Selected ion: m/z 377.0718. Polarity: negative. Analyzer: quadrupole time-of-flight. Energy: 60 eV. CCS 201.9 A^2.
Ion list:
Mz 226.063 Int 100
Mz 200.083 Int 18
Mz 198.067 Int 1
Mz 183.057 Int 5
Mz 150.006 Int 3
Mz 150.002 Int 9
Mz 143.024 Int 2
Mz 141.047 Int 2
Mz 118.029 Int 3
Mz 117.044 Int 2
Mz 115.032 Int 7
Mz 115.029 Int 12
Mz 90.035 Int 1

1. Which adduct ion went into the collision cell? [M-H]-
2. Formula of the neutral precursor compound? C19H14N4O3S
3. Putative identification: 2-(furan-2-yl)-N-[3-(4-methyl-6-oxo-1,6-dihydropyrimidin-2-yl)phenyl]-1,3-thiazole-4-carboxamide
4. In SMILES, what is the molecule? Cc1cc(=O)[nH]c(-c2cccc(NC(=O)c3csc(-c4ccco4)n3)c2)n1
